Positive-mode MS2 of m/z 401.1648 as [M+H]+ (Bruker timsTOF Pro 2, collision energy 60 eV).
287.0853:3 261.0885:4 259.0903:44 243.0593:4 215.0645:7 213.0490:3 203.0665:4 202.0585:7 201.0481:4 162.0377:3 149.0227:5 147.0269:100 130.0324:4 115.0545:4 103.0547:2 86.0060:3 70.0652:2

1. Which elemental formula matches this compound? C20H24N4O3S
2. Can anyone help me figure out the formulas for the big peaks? 287.0853 C15H15N2O2S+; 259.0903 C14H15N2OS+; 243.0593 C13H11N2OS+; 215.0645 C12H11N2S+; 201.0481 C11H9N2S+
3. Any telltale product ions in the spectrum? 70.0652 = pyrrolinium (proline/pyrrolidine immonium)
4. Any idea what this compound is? (2S)-1-{2-[2-(morpholin-4-yl)-4-phenyl-1,3-thiazol-5-yl]acetyl}pyrrolidine-2-carboxamide
5. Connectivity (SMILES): n1c(N2CCOCC2)sc(CC(=O)N2CCCC2C(N)=O)c1-c1ccccc1
